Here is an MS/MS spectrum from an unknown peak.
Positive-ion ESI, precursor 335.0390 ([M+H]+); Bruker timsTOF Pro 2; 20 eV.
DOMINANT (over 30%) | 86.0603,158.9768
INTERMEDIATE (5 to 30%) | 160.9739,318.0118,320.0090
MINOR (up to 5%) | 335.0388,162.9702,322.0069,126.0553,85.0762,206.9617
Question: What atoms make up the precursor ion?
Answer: C13H17Cl2N2O2S+
Question: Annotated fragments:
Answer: 318.0118 C13H14Cl2NO2S+; 158.9768 C7H5Cl2+; 86.0603 C4H8NO+
Question: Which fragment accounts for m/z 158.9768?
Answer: C7H5Cl2+
Question: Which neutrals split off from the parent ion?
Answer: H3N (ammonia) to 318.0118
Question: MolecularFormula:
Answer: C13H16Cl2N2O2S
Question: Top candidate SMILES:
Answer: NC(=O)CCCNC(=O)CSCc1ccc(Cl)cc1Cl
